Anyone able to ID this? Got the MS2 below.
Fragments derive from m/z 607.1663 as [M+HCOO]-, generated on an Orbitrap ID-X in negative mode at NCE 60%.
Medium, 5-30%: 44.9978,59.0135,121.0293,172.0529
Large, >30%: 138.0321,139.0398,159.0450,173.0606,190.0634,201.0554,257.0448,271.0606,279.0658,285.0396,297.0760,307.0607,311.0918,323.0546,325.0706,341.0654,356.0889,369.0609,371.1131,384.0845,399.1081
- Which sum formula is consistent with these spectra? C27H30O13
- Give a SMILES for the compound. COc1cc(C2c3cc4c(c(OC5OC(CO)C(O)C(O)C5O)c3CC3COC(=O)C32)OCO4)cc(OC)c1O
- Putative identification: alpha-peltatin-beta-D-glucoside
